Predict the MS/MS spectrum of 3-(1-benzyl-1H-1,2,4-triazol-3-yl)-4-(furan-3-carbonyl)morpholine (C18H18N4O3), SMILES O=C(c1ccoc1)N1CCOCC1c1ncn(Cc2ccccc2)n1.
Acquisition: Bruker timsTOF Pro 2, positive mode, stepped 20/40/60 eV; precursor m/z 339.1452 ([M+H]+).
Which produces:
Abundant (30-100%): 95.013 [C5H3O2+] / 91.055 [C7H7+] / 339.146 [C18H19N4O3+] / 138.056 [C7H8NO2+]
Less abundant (5-30%): 202.098 [C11H12N3O+] / 254.093 [C14H12N3O2+]
Low abundance (0-5%): 185.060 / 243.125 [C13H15N4O+]
